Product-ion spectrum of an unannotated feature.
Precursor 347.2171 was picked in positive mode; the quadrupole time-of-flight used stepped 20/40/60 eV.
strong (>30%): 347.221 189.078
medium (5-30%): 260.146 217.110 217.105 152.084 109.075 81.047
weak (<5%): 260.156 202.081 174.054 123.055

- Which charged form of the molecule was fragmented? [M+H]+
- If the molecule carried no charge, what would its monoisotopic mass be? 346.2117
- Assigned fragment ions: 260.146 C13H18N5O+, 123.055 C6H7N2O+, 109.075 C6H9N2+
- Composition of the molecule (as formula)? C17H26N6O2
- Structure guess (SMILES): CCn1nccc1CN(C)C(=O)c1nn(C)cc1CN1CCC(O)C1
